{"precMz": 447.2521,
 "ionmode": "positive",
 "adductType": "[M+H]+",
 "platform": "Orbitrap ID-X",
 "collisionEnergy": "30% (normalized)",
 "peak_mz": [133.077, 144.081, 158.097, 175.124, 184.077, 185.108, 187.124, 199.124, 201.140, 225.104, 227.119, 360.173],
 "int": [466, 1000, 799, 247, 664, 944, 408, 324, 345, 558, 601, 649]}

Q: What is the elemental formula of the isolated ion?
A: C25H31N6O2+
Q: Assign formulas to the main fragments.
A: 185.108 C12H13N2+, 158.097 C11H12N+, 144.081 C10H10N+
Q: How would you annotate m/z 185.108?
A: C12H13N2+
Q: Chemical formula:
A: C25H30N6O2
Q: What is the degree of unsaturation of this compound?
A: 14
Q: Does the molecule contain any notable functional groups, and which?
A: amide, tertiary amine, benzene ring
Q: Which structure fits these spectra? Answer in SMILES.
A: Cc1cc(C(=O)NC(C)C)ccc1NC(=O)c1nnn(-c2cccc3c2CCN(C)C3)c1C
